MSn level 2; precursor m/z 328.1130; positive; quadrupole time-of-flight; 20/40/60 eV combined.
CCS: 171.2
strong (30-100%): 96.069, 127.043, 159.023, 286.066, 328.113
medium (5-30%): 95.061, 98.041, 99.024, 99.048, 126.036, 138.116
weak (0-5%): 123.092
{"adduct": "[M+H]+", "formula": "C14H18FN3O3S", "fragments": "286.066 C11H13FN3O3S+, 96.069 C5H8N2+, 95.061 C5H7N2+", "rdbe": "7", "smiles": "Cc1nn(C(C)C)c(C)c1S(=O)(=O)Nc1cc(O)ccc1F"}
